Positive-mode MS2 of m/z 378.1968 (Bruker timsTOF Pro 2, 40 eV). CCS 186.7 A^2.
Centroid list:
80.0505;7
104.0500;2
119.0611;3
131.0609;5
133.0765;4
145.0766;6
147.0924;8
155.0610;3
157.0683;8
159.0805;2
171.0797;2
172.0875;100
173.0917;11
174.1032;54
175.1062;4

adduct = [M+H]+
neutral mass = 377.1885
fragments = 174.1032 C10H12N3+, 172.0875 C10H10N3+, 147.0924 C9H11N2+
formula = C18H27N5O2S
rdbe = 8
smiles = CCN(C1CCN(Cc2cn(C)nc2-c2ccncc2)CC1)S(C)(=O)=O
name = N-ethyl-N-(1-{[1-methyl-3-(pyridin-4-yl)-1H-pyrazol-4-yl]methyl}piperidin-4-yl)methanesulfonamide
